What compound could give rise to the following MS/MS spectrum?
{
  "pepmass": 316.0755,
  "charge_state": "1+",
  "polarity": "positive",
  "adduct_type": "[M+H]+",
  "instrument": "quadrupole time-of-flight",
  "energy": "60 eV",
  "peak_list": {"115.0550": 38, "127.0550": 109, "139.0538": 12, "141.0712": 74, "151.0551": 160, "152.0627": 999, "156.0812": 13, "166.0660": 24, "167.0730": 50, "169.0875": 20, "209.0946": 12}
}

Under [M+H]+, neutral M equals 316.0755 - 1.0073 = 315.0682 Da.
Considering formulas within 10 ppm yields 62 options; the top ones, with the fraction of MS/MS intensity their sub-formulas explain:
C15H13N3O3S +1.5 ppm, 100%
C15H11ClFN5 -1.5 ppm, 100%
C12H11F2N3O5 +4.9 ppm, 100%
C17H14ClNO3 +6.4 ppm, 100%
C13H10FN7S -6.4 ppm, 100%
Equal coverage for C15H13N3O3S and C15H11ClFN5 in the MS/MS; the formula we report is C15H13N3O3S (+1.5 ppm, RDBE 11).
Observed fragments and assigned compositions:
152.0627 C12H8+, loss of C3H6N3O3S
151.0551 C12H7+, loss of C3H7N3O3S
Cleaved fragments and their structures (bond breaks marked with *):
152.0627 *c1ccc(-c2ccccc2)cc1
151.0551 *c1ccc(-c2ccccc2)cc1
So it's Cc1nc(NS(=O)(=O)c2ccc(-c3ccccc3)cc2)no1, which fits C15H13N3O3S.
